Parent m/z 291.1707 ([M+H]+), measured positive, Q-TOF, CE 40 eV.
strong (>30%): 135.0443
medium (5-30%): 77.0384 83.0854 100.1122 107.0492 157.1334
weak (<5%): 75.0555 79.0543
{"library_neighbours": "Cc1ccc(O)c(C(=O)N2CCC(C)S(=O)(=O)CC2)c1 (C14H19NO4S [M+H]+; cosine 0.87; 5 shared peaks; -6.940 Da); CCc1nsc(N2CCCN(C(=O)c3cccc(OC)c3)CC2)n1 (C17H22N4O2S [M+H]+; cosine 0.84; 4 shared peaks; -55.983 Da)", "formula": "C16H22N2O3", "groups": "amide, phenol, benzene ring", "smiles": "Cc1ccc(O)c(C(=O)NCC(=O)NC2CCCCC2)c1"}
